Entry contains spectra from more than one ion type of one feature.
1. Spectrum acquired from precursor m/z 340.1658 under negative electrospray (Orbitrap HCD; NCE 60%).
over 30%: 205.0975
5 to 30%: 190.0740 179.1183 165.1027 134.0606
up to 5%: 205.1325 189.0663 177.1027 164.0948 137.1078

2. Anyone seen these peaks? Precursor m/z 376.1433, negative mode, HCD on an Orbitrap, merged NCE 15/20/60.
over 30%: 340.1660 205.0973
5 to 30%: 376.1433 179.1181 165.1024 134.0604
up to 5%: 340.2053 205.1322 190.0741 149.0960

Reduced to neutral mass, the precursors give 341.1731 from 340.1658 as [M-H]-, 341.1739 from 376.1433 as [M+Cl]-.
Molecular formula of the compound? C19H23N3O3. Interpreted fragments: from the [M-H]- precursor, 205.0975 C11H13N2O2-; 190.0740 C10H10N2O2-; 179.1183 C10H15N2O-; 165.1027 C9H13N2O-; 134.0606 C8H8NO-. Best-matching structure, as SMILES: CC(=O)c1cccc(NC(=O)Cn2c(C)nc(C(C)(C)C)cc2=O)c1.
